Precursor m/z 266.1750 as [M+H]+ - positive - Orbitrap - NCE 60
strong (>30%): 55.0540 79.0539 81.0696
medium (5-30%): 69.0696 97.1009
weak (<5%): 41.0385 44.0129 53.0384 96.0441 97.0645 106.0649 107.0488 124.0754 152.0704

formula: C15H23NO3
smiles: O=C(O)C1CC=CCC1C(=O)NC1CCC(C)CC1
